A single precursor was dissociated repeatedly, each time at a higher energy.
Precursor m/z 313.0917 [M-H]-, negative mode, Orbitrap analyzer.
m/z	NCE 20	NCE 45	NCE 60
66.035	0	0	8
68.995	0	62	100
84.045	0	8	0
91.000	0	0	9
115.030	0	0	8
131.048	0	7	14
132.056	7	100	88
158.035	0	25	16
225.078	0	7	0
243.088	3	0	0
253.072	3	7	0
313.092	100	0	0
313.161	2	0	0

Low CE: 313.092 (C13H12F3N4O2-) most intense. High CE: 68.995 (CF3-) most intense.
1. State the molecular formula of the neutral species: C13H13F3N4O2
2. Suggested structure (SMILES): Nc1ccn2ncc(C(=O)N3CCOC(C(F)(F)F)C3)c2c1
